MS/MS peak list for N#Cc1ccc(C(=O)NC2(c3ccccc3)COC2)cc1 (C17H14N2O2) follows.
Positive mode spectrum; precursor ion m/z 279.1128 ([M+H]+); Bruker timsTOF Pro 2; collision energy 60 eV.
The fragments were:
m/z 102.0348, Int. 100 / m/z 77.0399, Int. 14 / m/z 75.0244, Int. 11 / m/z 103.0552, Int. 8 / m/z 115.0552, Int. 8 / m/z 129.0456, Int. 7 / m/z 76.0194, Int. 5
Ion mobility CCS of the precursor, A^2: 169.0
